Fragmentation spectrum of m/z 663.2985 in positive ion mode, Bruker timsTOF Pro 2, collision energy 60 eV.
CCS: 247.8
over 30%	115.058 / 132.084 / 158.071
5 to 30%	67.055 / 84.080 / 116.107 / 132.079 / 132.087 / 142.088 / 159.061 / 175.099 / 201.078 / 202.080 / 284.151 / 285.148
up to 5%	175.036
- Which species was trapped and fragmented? [2M+H]+
- Neutral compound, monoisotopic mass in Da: 331.1467
- Top-ranked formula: C16H21N5OS
- Identify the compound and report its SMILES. CSC1CCCC1NC(=O)NCc1cccc(-n2cncn2)c1
- Name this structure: 3-[2-(methylsulfanyl)cyclopentyl]-1-{[3-(1H-1,2,4-triazol-1-yl)phenyl]methyl}urea
